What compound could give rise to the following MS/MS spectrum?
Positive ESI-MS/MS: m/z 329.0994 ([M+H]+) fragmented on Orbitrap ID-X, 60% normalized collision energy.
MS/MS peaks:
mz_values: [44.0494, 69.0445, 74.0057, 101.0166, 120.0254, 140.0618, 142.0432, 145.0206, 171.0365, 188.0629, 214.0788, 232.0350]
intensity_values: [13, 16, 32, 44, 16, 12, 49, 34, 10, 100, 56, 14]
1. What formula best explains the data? C12H14F2N6OS
2. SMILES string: Cc1nsc(N2CCN(c3nc(C(F)F)cc(=O)[nH]3)CC2)n1
